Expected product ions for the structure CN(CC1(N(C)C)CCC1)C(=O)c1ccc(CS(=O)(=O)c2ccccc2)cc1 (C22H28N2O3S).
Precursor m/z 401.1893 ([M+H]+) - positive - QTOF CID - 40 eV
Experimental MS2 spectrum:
strong (>30%): 215.131 118.042 259.043
medium (5-30%): 356.132 112.113 133.029 84.081
weak (<5%): 90.047 261.042
Collision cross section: 206.3
